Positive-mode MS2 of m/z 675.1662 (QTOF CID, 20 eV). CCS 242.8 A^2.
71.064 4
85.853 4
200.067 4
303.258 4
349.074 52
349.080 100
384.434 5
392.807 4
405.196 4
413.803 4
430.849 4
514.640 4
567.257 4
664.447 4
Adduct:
[2M+Na]+
Suggest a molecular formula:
C13H18N4O2S2
